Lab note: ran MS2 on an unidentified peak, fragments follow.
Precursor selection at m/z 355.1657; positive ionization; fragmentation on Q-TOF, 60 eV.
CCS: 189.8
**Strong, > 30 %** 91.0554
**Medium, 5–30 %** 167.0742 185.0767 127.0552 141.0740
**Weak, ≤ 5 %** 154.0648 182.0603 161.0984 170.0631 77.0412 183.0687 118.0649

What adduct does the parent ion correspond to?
[M+H]+
Write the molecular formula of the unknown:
C20H22N2O4
Putative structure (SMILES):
O=C(O)c1ccnc(C(=O)N(Cc2ccccc2)CC2CCOCC2)c1
What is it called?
2-{benzyl[(oxan-4-yl)methyl]carbamoyl}pyridine-4-carboxylic acid
